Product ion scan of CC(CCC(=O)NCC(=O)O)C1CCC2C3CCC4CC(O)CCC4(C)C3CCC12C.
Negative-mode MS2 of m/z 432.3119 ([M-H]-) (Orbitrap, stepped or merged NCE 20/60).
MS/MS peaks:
**high [>30%]** 74.024 [C2H4NO2-] 432.312 [C26H42NO4-]
**mid [5-30%]** 388.322 [C25H42NO2-]
